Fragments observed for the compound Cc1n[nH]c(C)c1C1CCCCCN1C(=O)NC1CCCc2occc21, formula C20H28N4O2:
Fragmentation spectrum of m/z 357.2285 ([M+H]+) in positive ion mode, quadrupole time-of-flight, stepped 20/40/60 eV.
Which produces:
77.0387:7 91.0544:7 93.0703:6 97.0765:3 98.0968:100 103.0545:8 109.0764:7 121.0654:48 143.1186:7 194.1659:3 220.1452:7 261.1608:8 357.2292:44
Ion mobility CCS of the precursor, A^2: 194.2
